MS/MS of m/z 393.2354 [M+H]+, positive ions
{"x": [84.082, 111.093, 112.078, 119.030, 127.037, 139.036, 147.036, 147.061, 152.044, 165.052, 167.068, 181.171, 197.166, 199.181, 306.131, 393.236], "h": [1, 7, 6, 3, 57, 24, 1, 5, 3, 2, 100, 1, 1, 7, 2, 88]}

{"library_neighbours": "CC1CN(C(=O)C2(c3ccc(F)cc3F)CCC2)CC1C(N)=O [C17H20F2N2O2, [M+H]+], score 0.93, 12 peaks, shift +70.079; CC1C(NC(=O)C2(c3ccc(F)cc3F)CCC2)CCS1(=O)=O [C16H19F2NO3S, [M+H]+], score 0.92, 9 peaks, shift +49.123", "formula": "C22H30F2N2O2", "precursor_ion": "C22H31F2N2O2+", "groups": "amide; benzene ring; piperidine; aryl fluoride", "smiles": "CC(C)C(C)NC(=O)C1CCN(C(=O)C2(c3ccc(F)cc3F)CCC2)CC1", "instrument": "Bruker timsTOF Pro 2", "collision_energy": "20/40/60 eV combined", "ccs": "195.2"}
